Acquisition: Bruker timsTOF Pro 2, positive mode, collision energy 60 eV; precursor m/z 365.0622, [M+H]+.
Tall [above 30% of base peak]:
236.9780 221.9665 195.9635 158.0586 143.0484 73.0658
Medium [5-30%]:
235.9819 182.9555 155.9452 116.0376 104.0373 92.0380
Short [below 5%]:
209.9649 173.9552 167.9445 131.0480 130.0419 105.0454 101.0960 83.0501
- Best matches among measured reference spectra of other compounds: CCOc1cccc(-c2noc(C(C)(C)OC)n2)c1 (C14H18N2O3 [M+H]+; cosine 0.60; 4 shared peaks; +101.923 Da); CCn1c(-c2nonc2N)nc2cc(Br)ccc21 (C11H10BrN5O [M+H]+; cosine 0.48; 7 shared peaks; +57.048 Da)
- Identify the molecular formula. C15H17BrN4O2
- Annotate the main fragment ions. 236.9780 C8H6BrN4+, 195.9635 C7H5BrN2+, 73.0658 C4H9O+
- Compound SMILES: CCOC(c1nc(-c2cn3ccc(Br)cc3n2)no1)C(C)C
